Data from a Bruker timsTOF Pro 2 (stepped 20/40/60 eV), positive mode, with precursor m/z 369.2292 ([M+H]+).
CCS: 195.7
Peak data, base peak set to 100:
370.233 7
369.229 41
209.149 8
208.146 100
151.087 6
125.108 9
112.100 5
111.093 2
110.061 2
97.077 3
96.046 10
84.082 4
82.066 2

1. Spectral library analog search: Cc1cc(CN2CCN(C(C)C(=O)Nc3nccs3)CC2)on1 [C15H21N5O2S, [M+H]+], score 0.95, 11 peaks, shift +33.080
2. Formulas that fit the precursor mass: C21H28N4O2 (+1.9 ppm), C19H33N2O3P (-2.6 ppm), C21H33FO2S (+9.2 ppm); 41 CHNOPSFCl formulas within 10 ppm
3. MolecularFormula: C21H28N4O2
4. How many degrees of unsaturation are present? 10
5. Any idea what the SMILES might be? Cc1cc(CN2CCN(C(C)C(=O)N3CCc4ccccc4C3)CC2)on1
